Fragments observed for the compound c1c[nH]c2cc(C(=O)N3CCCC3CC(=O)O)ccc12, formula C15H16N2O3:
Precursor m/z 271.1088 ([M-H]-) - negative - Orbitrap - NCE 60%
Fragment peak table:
41.9981 ... 11
115.0422 ... 8
116.0500 ... 37
141.0452 ... 4
159.0557 ... 11
171.0557 ... 100
227.1185 ... 3
